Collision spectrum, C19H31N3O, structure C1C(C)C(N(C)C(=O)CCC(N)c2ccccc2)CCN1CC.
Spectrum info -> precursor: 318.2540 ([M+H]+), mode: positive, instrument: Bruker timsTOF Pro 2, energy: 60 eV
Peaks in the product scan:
BEGIN PEAKS
126.1273 (100)
98.0972 (82)
69.0705 (53)
117.0709 (45)
82.0647 (37)
115.0552 (33)
96.0819 (26)
97.0887 (25)
91.0550 (24)
127.0550 (22)
111.1055 (9)
84.0825 (8)
124.1123 (8)
83.0859 (7)
94.0637 (7)
98.0604 (5)
END PEAKS
